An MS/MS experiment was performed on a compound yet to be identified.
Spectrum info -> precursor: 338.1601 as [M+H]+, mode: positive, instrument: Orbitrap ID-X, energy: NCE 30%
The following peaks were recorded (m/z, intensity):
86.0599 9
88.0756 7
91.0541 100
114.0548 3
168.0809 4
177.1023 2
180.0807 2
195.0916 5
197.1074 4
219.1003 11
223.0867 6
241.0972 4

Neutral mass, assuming [M+H]+: 338.1601 - 1.0073 = 337.1528 Da.
Mass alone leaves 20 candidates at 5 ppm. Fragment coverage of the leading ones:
C18H19N5O2 -3.1 ppm, 100%
C9H21FN9O2P -3.4 ppm, 100%
C10H21ClFN9O -4.0 ppm, 92%
Coverage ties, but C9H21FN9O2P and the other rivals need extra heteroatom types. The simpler C18H19N5O2 is right (-3.1 ppm; RDBE 12).
Can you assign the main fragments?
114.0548 C5H8NO2+, loss of C13H12N4
91.0541 C7H7+, loss of C11H13N5O2; benzyl/tropylium
88.0756 C4H10NO+, loss of C14H10N4O
86.0599 C4H8NO+, loss of C14H12N4O
Portions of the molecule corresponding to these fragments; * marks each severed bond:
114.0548 *C(=O)N1CCOCC1
91.0541 *Cc1ccccc1
88.0756 *N1CCOCC1
86.0599 *N1CCOCC1
Note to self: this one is O=C(c1nnn(Cc2ccccc2)c1-n1cccc1)N1CCOCC1, C18H19N5O2.
